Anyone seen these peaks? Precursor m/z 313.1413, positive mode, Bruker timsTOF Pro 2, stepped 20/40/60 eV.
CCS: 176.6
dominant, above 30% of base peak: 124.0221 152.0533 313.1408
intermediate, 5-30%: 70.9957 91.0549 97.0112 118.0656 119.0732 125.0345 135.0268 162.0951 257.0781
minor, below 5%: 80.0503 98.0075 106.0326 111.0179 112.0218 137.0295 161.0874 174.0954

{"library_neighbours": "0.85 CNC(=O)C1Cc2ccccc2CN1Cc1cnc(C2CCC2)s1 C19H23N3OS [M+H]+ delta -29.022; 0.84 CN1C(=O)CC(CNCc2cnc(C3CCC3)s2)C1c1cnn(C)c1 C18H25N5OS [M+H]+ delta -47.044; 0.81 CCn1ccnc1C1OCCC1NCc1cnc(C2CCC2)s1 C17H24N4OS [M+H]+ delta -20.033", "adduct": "[M+H]+", "neutral_mass": "312.1330", "formula": "C15H24N2OS2", "fragments": "257.0781 C11H17N2OS2+, 174.0954 C8H16NOS+, 162.0951 C7H16NOS+, 152.0533 C8H10NS+, 135.0268 C8H7S+, 124.0221 C6H6NS+, 97.0112 C5H5S+, 70.9957 C3H3S+", "smiles": "CC1(C)CCN(Cc2cnc(C3CCC3)s2)CCS1=O", "name": "4-[(2-cyclobutyl-1,3-thiazol-5-yl)methyl]-7,7-dimethyl-1lambda4,4-thiazepan-1-one"}
